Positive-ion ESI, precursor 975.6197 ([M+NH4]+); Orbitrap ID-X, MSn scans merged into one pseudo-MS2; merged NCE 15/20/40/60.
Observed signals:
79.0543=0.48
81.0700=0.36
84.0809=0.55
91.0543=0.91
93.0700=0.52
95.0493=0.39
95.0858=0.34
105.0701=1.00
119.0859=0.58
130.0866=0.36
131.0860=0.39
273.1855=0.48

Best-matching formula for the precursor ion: C53H87N2O14+
Annotate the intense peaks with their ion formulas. 95.0493 C6H7O+; 84.0809 C5H10N+
m/z 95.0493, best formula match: C6H7O+
Lost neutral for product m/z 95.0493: C47H80N2O13
What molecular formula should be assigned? C53H83NO14
What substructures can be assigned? lactone, lactam, ketone, alcohol, methoxy, piperidine
Library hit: 001, RAD
Deduced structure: COC1CC2CCC(C)C(O)(O2)C(=O)C(=O)N2CCCCC2C(=O)OC(C(C)CC2CCC(OCCO)C(OC)C2)CC(=O)C(C)C=C(C)C(O)C(OC)C(=O)C(C)CC(C)C=CC=CC=C1C
